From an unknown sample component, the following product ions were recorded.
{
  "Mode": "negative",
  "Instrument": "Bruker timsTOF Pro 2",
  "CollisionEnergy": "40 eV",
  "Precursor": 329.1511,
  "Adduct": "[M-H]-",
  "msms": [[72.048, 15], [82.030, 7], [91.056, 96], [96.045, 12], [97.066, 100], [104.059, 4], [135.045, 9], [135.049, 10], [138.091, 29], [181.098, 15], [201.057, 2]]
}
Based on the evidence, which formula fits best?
C18H22N2O4
Proposed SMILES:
Cc1noc(C)c1CC(C)C(=O)NCCc1ccc(C(=O)O)cc1
